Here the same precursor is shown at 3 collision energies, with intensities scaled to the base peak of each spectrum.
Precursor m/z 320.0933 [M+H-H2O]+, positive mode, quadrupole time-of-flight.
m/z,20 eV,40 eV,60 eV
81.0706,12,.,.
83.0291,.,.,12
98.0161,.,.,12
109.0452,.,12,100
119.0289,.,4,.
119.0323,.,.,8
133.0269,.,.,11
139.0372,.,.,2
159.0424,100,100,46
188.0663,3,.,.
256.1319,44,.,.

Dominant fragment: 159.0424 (C8H6F3+) at low energy, 109.0452 (C7H6F+) at high energy.
Formula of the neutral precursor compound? C14H18F3NO3S. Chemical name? N-[(1S,2S)-2-hydroxycyclohexyl]-1-[3-(trifluoromethyl)phenyl]methanesulfonamide. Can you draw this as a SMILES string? O=S(=O)(Cc1cccc(C(F)(F)F)c1)NC1CCCCC1O.
